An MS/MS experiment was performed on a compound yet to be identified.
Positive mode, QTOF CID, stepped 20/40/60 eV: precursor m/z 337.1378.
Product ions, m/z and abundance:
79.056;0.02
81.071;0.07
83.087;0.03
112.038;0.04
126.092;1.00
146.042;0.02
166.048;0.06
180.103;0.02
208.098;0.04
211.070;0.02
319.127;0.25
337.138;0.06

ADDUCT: [M+H]+
NEUTRAL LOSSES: H2O (water) to 319.127
FORMULA: C14H19F3N2O4
SMILES: O=C(O)C1CCC(NC(=O)C2CC(=O)N(CC(F)(F)F)C2)CC1
